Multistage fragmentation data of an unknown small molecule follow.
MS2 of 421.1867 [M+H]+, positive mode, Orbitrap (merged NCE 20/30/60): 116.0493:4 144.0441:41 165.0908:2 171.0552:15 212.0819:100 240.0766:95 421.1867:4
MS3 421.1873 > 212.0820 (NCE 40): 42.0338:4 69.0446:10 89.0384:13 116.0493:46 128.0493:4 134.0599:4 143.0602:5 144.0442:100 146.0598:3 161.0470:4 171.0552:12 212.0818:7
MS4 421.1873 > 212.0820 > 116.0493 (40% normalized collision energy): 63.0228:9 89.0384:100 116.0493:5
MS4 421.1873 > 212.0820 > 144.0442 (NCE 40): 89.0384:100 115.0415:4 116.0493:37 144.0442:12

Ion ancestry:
C23H25N4O4+ -(C11H15NO3)-> C12H10N3O+ -(C4H4N2O)-> C8H6N+
C23H25N4O4+ -(C11H15NO3)-> C12H10N3O+ -(C3H4N2)-> C9H6NO+
From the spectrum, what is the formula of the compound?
C23H24N4O4
Annotation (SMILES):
C(CNC(=O)Cn1c(-c2nnc(C)o2)cc2ccccc21)c1ccc(OC)c(OC)c1
